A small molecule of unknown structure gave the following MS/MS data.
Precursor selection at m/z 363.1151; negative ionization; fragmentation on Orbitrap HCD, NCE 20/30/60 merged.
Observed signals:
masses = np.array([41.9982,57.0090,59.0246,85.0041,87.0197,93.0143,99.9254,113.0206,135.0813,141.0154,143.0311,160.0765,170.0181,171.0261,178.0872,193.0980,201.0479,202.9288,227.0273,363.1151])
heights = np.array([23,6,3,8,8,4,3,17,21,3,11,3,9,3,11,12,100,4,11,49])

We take [M-H]-, so the intact neutral weighs 363.1151 + 1.0073 = 364.1224 Da.
Mass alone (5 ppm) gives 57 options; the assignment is C18H18F2N2O4, error -3.0 ppm, RDBE 10.
Main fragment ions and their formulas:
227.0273 C9H5F2N2O3-, loss of C9H12O
201.0479 C8H7F2N2O2-, loss of C10H10O2
193.0980 C10H13N2O2-, loss of C8H4F2O2
178.0872 C10H12NO2-, loss of C8H5F2NO2
170.0181 C8H4F2O2-, loss of C10H13N2O2
143.0311 C7H5F2O-, loss of C11H12N2O3
135.0813 C9H11O-, loss of C9H6F2N2O3
113.0206 C6H3F2-, loss of C12H14N2O4
41.9982 CNO-, loss of C17H17F2NO3; cyanate
Here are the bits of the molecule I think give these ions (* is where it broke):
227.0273 *C(=O)NNC(=O)C(O)c1cc(F)cc(F)c1
201.0479 *NNC(=O)C(O)c1cc(F)cc(F)c1
193.0980 *NNC(=O)c1ccc(O)c(C)c1CC
178.0872 *NC(=O)c1ccc(O)c(C)c1CC
Assigned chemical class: Benzenoids > Benzene and substituted derivatives > Phenylacetamides
Match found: C18H18F2N2O4 / O=C(NNC(=O)C(O)c1cc(F)cc(F)c1)c1ccc(O)c(C)c1CC
